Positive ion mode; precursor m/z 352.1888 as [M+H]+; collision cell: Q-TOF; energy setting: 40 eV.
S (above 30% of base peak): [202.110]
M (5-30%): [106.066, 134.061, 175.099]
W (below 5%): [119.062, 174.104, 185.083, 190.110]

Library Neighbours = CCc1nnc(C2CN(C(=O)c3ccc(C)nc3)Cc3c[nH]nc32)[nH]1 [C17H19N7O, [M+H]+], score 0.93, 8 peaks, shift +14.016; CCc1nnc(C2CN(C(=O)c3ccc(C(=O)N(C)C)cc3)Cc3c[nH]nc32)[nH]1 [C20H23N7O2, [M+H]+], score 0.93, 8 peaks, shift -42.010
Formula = C18H21N7O
Smiles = CCc1cncc(C(=O)N2Cc3c[nH]nc3C(c3nnc(CC)[nH]3)C2)c1
